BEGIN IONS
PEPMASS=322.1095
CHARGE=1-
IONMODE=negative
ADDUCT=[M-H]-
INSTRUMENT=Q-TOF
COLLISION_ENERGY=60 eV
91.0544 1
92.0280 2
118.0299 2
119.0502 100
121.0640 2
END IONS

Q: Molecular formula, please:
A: C19H17NO4
Q: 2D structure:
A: O=C(O)CCc1ccc(OCc2coc(-c3ccccc3)n2)cc1
